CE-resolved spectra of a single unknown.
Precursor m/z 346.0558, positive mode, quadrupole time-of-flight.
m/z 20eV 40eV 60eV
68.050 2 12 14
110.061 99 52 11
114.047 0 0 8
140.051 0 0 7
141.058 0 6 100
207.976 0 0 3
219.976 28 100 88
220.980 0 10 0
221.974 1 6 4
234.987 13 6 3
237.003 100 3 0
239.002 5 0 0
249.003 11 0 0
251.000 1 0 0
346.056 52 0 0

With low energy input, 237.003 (C10H10BrN2+) is the prominent product ion; with high energy input, 141.058 (C10H7N+) is.
Determine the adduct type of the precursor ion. [M+H]+
Major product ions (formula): 249.003 C11H10BrN2+, 237.003 C10H10BrN2+, 234.987 C10H8BrN2+, 219.976 C10H7BrN+, 141.058 C10H7N+, 110.061 C6H8NO+, 68.050 C4H6N+
Which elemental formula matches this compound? C16H16BrN3O
What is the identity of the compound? [(6-bromoquinolin-8-yl)methyl][(3,5-dimethyl-1,2-oxazol-4-yl)methyl]amine
Structure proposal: Cc1noc(C)c1CNCc1cc(Br)cc2cccnc12
